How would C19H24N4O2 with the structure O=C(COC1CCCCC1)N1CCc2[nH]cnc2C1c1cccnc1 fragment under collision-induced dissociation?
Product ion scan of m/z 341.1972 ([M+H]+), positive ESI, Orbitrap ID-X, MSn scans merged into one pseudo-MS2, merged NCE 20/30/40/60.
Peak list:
55.0540(0.08) "C4H7+"; 95.0491(0.05) "C6H7O+"; 103.0542(0.06); 130.0650(0.20); 155.0602(0.07) "C10H7N2+"; 156.0680(0.07) "C10H8N2+"; 157.0758(0.23) "C10H9N2+"; 182.0713(0.05) "C11H8N3+"; 183.0790(0.09) "C11H9N3+"; 184.0869(1.00) "C11H10N3+"; 259.1190(0.27) "C13H15N4O2+"; 341.1967(0.26) "C19H25N4O2+"
